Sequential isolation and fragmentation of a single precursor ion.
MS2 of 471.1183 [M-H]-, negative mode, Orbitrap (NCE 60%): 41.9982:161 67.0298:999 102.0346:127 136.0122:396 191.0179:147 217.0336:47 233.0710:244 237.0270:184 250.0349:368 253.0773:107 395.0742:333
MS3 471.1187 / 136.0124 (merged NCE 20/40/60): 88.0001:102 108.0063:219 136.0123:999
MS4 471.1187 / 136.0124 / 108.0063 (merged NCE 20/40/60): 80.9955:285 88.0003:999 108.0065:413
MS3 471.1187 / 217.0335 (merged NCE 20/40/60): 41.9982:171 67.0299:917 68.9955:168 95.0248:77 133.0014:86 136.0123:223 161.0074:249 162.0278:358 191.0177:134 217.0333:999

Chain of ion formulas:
C22H15F4N6O2-, minus C19H14FN3O2 gives C3HF3N3-, minus N2 gives C3HF3N-
- So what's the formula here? C22H16F4N6O2
- Output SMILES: c1c(Cc2n[nH]c(=O)c3ccccc23)ccc(F)c1C(=O)N1CCn2nc(C(F)(F)F)nc2C1
- Library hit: Fluzoparib
